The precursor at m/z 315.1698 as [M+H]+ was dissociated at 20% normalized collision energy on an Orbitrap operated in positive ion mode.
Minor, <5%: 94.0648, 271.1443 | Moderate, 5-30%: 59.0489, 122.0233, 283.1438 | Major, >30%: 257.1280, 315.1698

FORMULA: C18H22N2O3
GROUPS: amide; methoxy; benzene ring; pyridine
SMILES: COCCOc1cc(C(=O)NCCCc2ccccc2)ccn1
